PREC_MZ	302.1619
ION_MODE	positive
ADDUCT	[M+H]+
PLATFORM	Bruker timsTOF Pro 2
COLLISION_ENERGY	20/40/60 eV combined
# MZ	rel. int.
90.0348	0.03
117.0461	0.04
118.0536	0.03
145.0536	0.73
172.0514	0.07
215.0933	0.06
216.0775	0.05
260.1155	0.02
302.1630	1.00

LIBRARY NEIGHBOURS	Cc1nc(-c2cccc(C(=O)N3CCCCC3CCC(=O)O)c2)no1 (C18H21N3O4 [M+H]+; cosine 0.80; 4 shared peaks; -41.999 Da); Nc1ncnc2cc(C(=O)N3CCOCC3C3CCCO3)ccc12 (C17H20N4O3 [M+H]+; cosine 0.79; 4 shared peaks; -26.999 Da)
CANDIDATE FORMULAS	C15H19N5O2 (+2.5 ppm), C13H24N3O3P (-3.0 ppm), C11H24FNO7 (+3.1 ppm), C11H25ClFN3O3 (-7.4 ppm); 22 CHNOPSFCl formulas within 10 ppm
FORMULA	C15H19N5O2
RDBE	9
NAME	2-{N-methyl-1-[4-(1H-1,2,4-triazol-1-yl)phenyl]formamido}-N-(propan-2-yl)acetamide
SMILES	O=C(c1ccc(-n2cncn2)cc1)N(C)CC(=O)NC(C)C
